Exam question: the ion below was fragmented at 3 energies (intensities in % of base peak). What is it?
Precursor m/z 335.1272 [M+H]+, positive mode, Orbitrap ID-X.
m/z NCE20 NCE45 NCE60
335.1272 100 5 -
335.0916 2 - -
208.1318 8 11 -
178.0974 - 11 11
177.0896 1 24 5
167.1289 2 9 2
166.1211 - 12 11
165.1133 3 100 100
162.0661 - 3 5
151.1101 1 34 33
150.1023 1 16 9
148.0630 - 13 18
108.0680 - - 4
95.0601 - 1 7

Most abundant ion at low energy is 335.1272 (C16H20ClN4O2+); at high energy it is 165.1133 (C8H13N4+).
{"fragments": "208.1318 C10H16N4O+; 178.0974 C9H12N3O+; 166.1211 C8H14N4+; 165.1133 C8H13N4+; 151.1101 C8H13N3+; 150.1023 C8H12N3+", "formula": "C16H19ClN4O2", "smiles": "c1(C)cc(CNC(=O)COc2ccc(Cl)cc2)nc(N(C)C)n1"}
